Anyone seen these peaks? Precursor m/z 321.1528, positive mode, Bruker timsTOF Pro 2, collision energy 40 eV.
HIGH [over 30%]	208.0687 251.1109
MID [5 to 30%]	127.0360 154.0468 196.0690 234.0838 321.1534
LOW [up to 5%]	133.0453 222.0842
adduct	[M+H]+
neutral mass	320.1449
fragments	251.1109 C12H13F2N4+; 234.0838 C12H10F2N3+; 208.0687 C10H8F2N3+; 196.0690 C9H8F2N3+; 127.0360 C7H5F2+
formula	C16H18F2N4O
rdbe	9
groups	amide, benzene ring, aryl fluoride
smiles	CC(C)C(=O)N1CCn2c(Cc3c(F)cccc3F)nnc2C1
